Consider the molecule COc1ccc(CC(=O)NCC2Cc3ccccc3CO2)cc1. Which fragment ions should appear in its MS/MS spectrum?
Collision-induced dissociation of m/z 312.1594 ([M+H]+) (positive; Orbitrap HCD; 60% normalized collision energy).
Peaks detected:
+ (<5%)	164.1067 [C10H14NO+]
++ (5-30%)	91.0539 [C7H7+],105.0695 [C8H9+],117.0695 [C9H9+],119.0852 [C9H11+],129.0695 [C10H9+],146.0960 [C10H12N+]
+++ (>30%)	121.0644 [C8H9O+]
